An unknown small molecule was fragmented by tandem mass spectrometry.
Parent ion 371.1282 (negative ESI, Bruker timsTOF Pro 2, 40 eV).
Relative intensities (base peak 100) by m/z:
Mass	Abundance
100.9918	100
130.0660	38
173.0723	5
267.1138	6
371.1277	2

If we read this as [M-H]-, the neutral should be 371.1282 + 1.0073 = 372.1355 Da.
Mass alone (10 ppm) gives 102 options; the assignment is C19H21ClN4O2, error +0.5 ppm, RDBE 11.
Working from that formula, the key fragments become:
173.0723 C10H9N2O-, loss of C9H11ClN2O
130.0660 C9H8N-, loss of C10H12ClN3O2
100.9918 C3H2ClN2-, loss of C16H18N2O2
Fragment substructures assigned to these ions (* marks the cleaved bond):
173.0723 *NC(=O)c1c(C)cc(C#N)cc1C
130.0660 *c1c(C)cc(C#N)cc1C
100.9918 *n1cc(Cl)cn1
Result: rac-N-[(1R,2R)-4-[(4-chloro-1H-pyrazol-1-yl)methyl]-2-hydroxycyclopentyl]-4-cyano-2,6-dimethylbenzamide | C19H21ClN4O2 | Cc1cc(C#N)cc(C)c1C(=O)NC1CC(Cn2cc(Cl)cn2)CC1O
